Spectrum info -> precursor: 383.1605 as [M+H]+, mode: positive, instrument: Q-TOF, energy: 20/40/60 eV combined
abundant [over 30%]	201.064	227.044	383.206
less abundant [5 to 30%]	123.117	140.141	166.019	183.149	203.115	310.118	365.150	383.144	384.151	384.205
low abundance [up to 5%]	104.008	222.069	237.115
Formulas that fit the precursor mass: C17H18F4N6 (+0.8 ppm), C21H22N2O5 (+0.9 ppm), C16H28ClF5S (+3.1 ppm), C9H25F3N8OS2 (-3.3 ppm); 110 CHNOPSFCl formulas within 10 ppm
Elemental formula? C21H22N2O5
For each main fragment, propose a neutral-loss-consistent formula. 365.150 C21H21N2O4+, 227.044 C12H7N2O3+, 201.064 C11H9N2O2+
What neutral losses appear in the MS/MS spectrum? H2O (water) to 365.150
Top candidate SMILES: COc1ccc(CNC(=O)C2CCN(c3ccc(C)cc3)C2=O)cc1C(=O)O
Library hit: 2-methoxy-5-({[1-(4-methylphenyl)-2-oxopyrrolidin-3-yl]formamido}methyl)benzoic acid
